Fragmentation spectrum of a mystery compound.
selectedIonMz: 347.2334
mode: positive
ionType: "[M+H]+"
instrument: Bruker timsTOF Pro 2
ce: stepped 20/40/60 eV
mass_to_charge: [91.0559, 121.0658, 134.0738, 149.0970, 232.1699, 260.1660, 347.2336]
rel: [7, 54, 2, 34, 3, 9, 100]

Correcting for [M+H]+, the parent compound comes out at 347.2334 - 1.0073 = 346.2261 Da.
formula_candidates=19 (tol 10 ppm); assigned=C20H30N2O3; error=+1.4 ppm; rdbe=7
The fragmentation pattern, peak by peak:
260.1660 C16H22NO2+, loss of morpholine (C4H9NO)
149.0970 C10H13O+, loss of C10H18N2O2
121.0658 C8H9O+, loss of C12H22N2O2
91.0559 C7H7+, loss of C13H24N2O3; benzyl/tropylium
Portions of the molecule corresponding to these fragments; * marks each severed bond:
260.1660 *C(=O)C1CCCN(CC(C)c2ccc(OC)cc2)C1
149.0970 *CC(C)c1ccc(OC)cc1
Best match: COc1ccc(C(C)CN2CCCC(C(=O)N3CCOCC3)C2)cc1 [C20H30N2O3]
